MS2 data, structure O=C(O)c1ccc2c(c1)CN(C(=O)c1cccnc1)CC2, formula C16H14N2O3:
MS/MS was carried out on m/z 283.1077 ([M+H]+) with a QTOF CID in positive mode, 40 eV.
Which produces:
Intense (over 30%) | 106.029 [C6H4NO+], 108.045 [C6H6NO+], 176.071 [C10H10NO2+]
Moderate (5 to 30%) | 78.035 [C5H4N+], 80.050 [C5H6N+], 103.055 [C8H7+], 115.055 [C9H7+], 131.050 [C9H7O+], 135.056 [C7H7N2O+], 143.050 [C10H7O+], 265.097 [C16H13N2O2+]
Faint (up to 5%) | 131.073 [C9H9N+]
